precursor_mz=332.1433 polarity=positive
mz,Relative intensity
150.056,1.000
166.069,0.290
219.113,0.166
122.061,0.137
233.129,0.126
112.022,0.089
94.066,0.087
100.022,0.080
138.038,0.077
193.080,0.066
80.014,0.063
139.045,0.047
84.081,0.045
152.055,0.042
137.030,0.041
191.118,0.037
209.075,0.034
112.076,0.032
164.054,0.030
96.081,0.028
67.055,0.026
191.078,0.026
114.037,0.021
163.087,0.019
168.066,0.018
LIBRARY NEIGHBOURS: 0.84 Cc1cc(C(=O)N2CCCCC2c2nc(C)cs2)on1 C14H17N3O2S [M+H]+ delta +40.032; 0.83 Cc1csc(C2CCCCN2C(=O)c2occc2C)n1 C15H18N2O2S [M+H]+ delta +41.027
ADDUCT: [M+H]+
FORMULA: C17H21N3O2S
FRAGMENTS: 219.113 C12H15N2O2+; 166.069 C9H12NS+; 150.056 C8H8NO2+
GROUPS: amide, piperidine, thiazole
SMILES: Cc1csc(C2CCCCN2C(=O)c2onc3c2CCCC3)n1
INSTRUMENT: Bruker timsTOF Pro 2
COLLISION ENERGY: 40 eV
CCS: 179.0
